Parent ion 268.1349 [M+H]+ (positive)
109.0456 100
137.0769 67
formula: C14H18FNO3
precursor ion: C14H19FNO3+
fragments: 137.0769 C9H10F+; 109.0456 C7H6F+
rdbe: 6
smiles: CN(CCC(=O)O)C(=O)C(C)(C)c1cccc(F)c1
instrument: Bruker timsTOF Pro 2
collision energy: 40 eV
ccs: 158.1
